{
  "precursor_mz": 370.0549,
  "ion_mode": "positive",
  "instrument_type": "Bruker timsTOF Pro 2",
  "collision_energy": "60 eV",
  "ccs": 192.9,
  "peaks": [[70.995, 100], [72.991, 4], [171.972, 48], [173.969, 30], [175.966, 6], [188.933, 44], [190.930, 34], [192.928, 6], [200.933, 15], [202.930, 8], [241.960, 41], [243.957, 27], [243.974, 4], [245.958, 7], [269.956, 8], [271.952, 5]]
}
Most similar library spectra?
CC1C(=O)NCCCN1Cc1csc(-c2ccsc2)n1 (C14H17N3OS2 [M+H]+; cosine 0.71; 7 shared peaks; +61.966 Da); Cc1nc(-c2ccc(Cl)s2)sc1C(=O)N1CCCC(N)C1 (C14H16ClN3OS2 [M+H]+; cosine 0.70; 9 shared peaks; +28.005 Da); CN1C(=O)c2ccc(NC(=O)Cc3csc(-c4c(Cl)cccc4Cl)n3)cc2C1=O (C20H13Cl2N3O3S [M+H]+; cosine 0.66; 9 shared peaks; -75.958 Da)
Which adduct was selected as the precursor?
[M+H]+
Neutral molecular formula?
C16H17Cl2N3OS
Fragment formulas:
269.956 C11H6Cl2NOS+, 243.974 C10H8Cl2NS+, 241.960 C10H6Cl2NS+
Structure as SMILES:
Cc1nc(-c2cc(Cl)ccc2Cl)sc1C(=O)N1CCC(CN)C1
